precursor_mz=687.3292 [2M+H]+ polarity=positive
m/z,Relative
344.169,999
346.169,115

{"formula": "C20H25NO2S", "fragments": "344.169 C20H26NO2S+", "instrument": "Bruker timsTOF Pro 2", "collision_energy": "20 eV", "ccs": "252.9"}
